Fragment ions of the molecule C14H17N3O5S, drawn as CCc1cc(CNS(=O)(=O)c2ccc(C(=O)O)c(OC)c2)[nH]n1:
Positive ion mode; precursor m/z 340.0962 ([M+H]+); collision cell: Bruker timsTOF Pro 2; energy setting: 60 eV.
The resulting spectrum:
large [30-100%]: 109.077. medium [5-30%]: 94.053 108.069. small [0-5%]: 77.040 79.055 82.066.
CCS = 181.4
